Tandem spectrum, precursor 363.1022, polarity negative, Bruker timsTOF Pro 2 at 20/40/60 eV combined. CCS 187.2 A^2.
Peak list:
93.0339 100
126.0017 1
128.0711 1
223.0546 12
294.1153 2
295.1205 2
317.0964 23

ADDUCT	[M+HCOO]-
FORMULA	C16H18N2O3S
SMILES	CCC(COc1ccccc1)NC(=O)c1cc(C(N)=O)cs1
